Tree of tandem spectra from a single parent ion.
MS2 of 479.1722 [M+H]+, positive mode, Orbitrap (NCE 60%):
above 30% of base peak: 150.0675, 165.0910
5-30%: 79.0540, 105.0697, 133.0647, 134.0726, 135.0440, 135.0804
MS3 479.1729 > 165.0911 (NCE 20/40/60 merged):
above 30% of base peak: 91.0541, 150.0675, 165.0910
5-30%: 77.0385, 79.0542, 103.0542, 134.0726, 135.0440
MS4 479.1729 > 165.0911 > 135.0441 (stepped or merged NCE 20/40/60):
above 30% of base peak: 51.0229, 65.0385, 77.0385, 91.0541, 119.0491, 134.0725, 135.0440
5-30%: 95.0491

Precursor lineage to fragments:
C25H24FN4O5+ -(C15H11FN4O3)-> C10H13O2+ -(C2H6)-> C8H7O2+
Q: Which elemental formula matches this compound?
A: C25H23FN4O5
Q: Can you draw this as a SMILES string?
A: COc1ccc(CCn2c(=O)c3ncccc3n(CC(=O)Nc3ccc(F)cc3)c2=O)cc1OC
